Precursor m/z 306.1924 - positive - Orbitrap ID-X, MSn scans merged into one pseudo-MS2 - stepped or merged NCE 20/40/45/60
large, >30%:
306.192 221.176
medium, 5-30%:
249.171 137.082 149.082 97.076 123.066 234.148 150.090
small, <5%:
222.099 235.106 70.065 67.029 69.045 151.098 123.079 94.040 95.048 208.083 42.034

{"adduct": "[M+H]+", "formula": "C15H23N5O2", "smiles": "CCCCCN1CCCn2c1nc1c2c(=O)n(C)c(=O)n1C"}
